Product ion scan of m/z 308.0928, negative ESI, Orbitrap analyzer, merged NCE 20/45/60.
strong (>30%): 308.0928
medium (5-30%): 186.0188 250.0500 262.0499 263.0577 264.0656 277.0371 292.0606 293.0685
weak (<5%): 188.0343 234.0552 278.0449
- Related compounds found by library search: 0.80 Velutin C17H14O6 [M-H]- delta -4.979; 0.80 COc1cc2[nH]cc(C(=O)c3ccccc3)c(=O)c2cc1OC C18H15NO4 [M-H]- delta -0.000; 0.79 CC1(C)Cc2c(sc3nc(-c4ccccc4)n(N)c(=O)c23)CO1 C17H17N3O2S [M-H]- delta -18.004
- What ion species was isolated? [M-H]-
- Which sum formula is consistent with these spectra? C18H15NO4
- Record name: 3-benzoyl-5,7-dimethoxyquinolin-4-ol
- Structure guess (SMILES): COc1cc(OC)c2c(=O)c(C(=O)c3ccccc3)c[nH]c2c1
